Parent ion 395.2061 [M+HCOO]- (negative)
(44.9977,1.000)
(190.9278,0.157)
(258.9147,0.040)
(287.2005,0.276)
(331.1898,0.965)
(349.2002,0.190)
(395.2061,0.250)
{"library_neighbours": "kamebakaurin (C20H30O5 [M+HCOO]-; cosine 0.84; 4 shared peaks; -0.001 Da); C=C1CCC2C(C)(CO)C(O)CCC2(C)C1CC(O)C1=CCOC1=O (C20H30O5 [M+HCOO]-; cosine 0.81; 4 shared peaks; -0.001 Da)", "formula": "C20H30O5", "precursor_ion": "C21H31O7-", "rdbe": "6", "np_class": "Terpenoids / Diterpenoids", "name": "Andrographolide", "smiles": "C=C1CCC2C(C)(CO)C(O)CCC2(C)C1CC=C1C(=O)OCC1O", "reported_from": "Andrographis paniculata", "instrument": "Orbitrap ID-X", "collision_energy": "NCE 15%"}
